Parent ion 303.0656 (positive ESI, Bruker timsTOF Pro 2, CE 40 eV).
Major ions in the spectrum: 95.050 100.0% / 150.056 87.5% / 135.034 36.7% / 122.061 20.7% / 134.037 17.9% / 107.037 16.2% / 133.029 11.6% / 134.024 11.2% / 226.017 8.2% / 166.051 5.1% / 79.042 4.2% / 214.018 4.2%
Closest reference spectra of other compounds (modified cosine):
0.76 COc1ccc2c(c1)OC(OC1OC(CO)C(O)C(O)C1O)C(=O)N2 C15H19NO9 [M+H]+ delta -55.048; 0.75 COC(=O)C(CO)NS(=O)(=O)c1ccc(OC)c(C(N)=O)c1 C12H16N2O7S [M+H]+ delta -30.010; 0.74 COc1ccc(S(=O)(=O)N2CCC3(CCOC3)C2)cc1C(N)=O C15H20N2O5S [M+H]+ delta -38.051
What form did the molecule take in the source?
[M+H]+
Neutral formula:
C11H14N2O6S
Any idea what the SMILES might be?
COC(=O)CNS(=O)(=O)c1ccc(OC)c(C(N)=O)c1
